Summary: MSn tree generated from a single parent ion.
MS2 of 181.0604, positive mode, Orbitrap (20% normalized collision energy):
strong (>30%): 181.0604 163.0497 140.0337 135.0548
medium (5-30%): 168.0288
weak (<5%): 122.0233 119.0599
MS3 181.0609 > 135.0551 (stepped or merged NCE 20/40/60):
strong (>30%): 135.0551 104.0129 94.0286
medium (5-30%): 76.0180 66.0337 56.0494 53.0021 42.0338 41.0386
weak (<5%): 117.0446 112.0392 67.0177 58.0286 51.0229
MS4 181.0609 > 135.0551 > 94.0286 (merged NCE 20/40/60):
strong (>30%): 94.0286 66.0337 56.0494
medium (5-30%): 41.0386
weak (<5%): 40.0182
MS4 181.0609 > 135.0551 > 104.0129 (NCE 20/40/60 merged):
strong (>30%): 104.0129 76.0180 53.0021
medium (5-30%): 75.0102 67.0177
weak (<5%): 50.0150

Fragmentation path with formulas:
C8H9N2O3+ -(CH2O2)-> C7H7N2O+ -(C2H3N)-> C5H4NO+
C8H9N2O3+ -(CH2O2)-> C7H7N2O+ -(CH5N)-> C6H2NO+
1. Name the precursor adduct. [M+H]+
2. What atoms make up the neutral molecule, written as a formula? C8H8N2O3
3. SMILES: CNC(=O)c1cccc(C(=O)O)n1
